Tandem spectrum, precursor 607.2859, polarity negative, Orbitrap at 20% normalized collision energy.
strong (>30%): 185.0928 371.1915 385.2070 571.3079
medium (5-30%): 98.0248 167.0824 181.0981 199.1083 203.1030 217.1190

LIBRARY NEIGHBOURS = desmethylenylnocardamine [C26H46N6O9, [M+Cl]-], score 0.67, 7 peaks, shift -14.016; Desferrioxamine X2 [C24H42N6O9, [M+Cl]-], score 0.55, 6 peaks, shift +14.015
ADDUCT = [M+Cl]-
FORMULA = C25H44N6O9
NEUTRAL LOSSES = ClH (hydrogen chloride) to 571.3079
CLASS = Macrolactams
NP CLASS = Amino acids and Peptides / Oligopeptides / Cyclic peptides
SMILES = O=C1CCC(=O)N(O)CCCCCNC(=O)CCC(=O)N(O)CCCCNC(=O)CCC(=O)N(O)CCCCN1
NAME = Desferrioxamine X1
REPORTED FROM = Streptomyces olivaceus
